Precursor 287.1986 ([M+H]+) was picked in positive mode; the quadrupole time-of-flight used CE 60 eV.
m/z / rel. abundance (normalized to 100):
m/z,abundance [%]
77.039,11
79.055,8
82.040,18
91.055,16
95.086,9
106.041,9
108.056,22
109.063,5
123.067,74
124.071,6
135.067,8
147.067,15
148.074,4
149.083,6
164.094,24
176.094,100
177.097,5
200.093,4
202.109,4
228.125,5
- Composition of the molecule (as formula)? C15H22N6
- Write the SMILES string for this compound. c1(C)nc2nc(C)cc(N3CC4CCCC4(CN)C3)n2n1
